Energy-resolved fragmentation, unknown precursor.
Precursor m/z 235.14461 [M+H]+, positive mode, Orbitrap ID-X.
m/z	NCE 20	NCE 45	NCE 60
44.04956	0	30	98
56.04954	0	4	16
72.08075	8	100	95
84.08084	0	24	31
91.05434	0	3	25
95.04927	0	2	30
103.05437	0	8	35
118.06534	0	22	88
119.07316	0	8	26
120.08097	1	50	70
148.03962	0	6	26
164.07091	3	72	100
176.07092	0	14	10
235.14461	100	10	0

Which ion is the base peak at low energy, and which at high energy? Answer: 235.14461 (C13H19N2O2+) and 164.07091 (C9H10NO2+), respectively.
1. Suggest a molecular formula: C13H18N2O2
2. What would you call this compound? 4-(4-ETHYLPIPERAZIN-1-YL)BENZOIC ACID
3. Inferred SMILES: C(C)N1CCN(c2ccc(C(=O)O)cc2)CC1
